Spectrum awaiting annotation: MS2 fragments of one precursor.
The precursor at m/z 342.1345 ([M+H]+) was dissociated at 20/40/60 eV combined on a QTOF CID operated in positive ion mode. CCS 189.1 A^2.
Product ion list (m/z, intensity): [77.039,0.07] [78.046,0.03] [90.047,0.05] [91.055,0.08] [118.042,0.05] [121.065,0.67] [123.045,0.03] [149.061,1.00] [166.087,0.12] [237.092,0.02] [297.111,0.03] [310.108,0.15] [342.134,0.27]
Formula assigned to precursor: C19H20NO5+
Can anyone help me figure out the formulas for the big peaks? 310.108 C18H16NO4+, 166.087 C9H12NO2+, 149.061 C9H9O2+, 121.065 C8H9O+, 91.055 C7H7+
Which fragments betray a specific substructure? 91.055 = benzyl/tropylium; 77.039 = phenyl
Molecular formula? C19H19NO5
Structure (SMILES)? COC(=O)c1ccc(CNC(=O)Cc2ccc3c(c2)OCCO3)cc1
